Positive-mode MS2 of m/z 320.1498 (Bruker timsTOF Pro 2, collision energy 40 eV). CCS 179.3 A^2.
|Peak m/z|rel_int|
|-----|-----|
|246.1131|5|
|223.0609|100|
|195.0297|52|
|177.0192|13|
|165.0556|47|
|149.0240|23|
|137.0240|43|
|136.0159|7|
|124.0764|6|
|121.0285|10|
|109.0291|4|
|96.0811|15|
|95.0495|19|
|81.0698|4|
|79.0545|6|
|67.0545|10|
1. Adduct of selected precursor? [M+H]+
2. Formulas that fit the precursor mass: C8H23F2N7S2 (+0.3 ppm), C17H21NO5 (+1.7 ppm), C14H25NO5S (-8.8 ppm), C15H20F3NO3 (+9.4 ppm); 35 CHNOPSFCl formulas within 10 ppm
3. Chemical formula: C17H21NO5
4. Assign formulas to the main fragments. 223.0609 C11H11O5+; 195.0297 C9H7O5+; 165.0556 C9H9O3+
5. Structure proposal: C=C1CCN(C(=O)c2ccc(OCC(=O)O)c(OCC)c2)CC1
